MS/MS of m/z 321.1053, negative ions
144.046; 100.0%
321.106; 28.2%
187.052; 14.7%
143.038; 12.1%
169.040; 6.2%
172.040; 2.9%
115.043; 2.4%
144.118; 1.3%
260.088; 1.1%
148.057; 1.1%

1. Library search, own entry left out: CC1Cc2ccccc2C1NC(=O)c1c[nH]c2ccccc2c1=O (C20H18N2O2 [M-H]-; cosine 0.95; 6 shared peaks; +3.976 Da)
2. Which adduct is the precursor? [M-H]-
3. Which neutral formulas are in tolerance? C19H15FN2O2 (+2.5 ppm), C22H14N2O (+6.1 ppm), C15H24Cl2O3 (+7.2 ppm); 60 CHNOPSFCl formulas within 10 ppm
4. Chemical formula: C19H15FN2O2
5. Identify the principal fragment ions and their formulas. 187.052 C10H7N2O2-, 169.040 C10H5N2O-, 144.046 C9H6NO-, 143.038 C9H5NO-
6. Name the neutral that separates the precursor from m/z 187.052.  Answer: C9H7F
7. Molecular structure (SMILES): O=C(NC1CCc2ccc(F)cc21)c1c[nH]c2ccccc2c1=O
8. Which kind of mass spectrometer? Bruker timsTOF Pro 2
9. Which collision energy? 40 eV
10. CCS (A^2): 178.1
